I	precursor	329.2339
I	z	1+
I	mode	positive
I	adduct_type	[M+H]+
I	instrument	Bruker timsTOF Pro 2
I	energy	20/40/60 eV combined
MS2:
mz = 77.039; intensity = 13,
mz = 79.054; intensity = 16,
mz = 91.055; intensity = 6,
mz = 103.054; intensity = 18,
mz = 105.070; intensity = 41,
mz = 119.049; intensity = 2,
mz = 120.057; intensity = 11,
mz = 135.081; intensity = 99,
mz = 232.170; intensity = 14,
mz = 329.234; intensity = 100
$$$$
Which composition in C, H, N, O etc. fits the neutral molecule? C19H28N4O
Substructures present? methoxy, tertiary amine, benzene ring, piperidine
Structure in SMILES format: COc1ccc(CCN2CCCC(Cn3nc(C)nc3C)C2)cc1
